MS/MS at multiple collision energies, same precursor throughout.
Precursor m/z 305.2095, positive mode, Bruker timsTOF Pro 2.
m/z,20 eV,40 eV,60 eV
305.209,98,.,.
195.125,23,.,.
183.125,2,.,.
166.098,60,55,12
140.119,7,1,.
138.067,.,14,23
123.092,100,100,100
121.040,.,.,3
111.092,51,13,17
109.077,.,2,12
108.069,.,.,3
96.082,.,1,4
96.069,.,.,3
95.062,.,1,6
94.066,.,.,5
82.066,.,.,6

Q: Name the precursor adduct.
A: [M+H]+
Q: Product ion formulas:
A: 195.125 C9H15N4O+, 166.098 C8H12N3O+, 138.067 C6H8N3O+, 123.092 C7H11N2+, 111.092 C6H11N2+, 109.077 C6H9N2+
Q: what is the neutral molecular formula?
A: C15H24N6O
Q: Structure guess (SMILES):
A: CCn1nc(C)c(NC(=O)NCc2c(C)nn(C)c2C)c1C
